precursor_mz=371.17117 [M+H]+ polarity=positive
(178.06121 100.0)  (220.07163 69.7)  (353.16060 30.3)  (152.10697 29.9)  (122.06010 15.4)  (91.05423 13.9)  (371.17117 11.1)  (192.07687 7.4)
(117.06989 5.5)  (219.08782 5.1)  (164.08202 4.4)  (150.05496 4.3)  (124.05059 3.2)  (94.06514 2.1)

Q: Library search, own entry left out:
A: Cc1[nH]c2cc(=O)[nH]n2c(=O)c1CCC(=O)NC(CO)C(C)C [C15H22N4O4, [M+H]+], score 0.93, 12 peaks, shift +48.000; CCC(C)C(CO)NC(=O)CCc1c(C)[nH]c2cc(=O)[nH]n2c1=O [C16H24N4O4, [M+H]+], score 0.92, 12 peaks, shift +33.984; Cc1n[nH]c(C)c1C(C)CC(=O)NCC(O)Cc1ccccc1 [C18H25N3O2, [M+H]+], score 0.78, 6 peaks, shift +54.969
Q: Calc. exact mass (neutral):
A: 370.1641
Q: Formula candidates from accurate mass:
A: C17H30ClF2O2P (-0.3 ppm), C19H22N4O4 (-0.6 ppm), C12H19FN10O3 (+3.6 ppm), C16H28F2O5S (+3.6 ppm), C18H25F2N2O2P (+4.7 ppm); 39 CHNOPSFCl formulas within 5 ppm
Q: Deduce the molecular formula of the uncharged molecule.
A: C19H22N4O4
Q: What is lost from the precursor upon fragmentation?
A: H2O (water) to 353.16060
Q: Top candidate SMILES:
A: Cc1[nH]c2cc(=O)[nH]n2c(=O)c1CCC(=O)NC(CO)Cc1ccccc1
Q: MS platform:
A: Orbitrap ID-X
Q: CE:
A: merged NCE 15/20/60
